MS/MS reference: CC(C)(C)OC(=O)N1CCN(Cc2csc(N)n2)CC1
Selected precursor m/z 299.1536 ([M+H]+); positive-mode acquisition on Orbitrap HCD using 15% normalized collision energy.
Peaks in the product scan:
m/z 299.154 (19) 243.091 (100) 199.101 (33) 113.017 (6) 87.092 (2)
